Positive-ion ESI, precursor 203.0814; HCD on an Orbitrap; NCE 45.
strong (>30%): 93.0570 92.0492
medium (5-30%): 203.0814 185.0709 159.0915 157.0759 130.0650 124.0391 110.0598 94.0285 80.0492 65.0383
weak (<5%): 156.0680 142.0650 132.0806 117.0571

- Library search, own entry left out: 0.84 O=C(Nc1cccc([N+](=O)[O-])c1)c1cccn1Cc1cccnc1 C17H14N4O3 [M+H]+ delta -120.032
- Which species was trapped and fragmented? [M+H]+
- Write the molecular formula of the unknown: C11H10N2O2
- Neutral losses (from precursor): H2O (water) to 185.0709; CO2 (carbon dioxide) to 159.0915
- Which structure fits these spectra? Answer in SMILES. c1(Cn2cccc2C(=O)O)cccnc1
